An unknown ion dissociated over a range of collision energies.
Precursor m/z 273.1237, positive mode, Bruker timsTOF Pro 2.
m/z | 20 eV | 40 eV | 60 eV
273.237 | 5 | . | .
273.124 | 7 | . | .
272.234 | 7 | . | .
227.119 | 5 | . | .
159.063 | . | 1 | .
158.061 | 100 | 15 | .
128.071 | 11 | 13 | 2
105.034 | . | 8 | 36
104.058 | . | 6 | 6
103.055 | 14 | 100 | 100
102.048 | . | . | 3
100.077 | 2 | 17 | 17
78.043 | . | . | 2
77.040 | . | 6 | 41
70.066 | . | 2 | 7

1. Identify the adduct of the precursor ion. [M+H]+
2. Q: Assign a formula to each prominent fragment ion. 158.061 C10H8NO+, 128.071 C6H10NO2+, 100.077 C5H10NO+, 77.040 C6H5+
3. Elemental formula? C15H16N2O3
4. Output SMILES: O=C(O)C1CCCN1Cc1ncc(-c2ccccc2)o1
5. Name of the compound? 1-[(5-phenyl-1,3-oxazol-2-yl)methyl]pyrrolidine-2-carboxylic acid
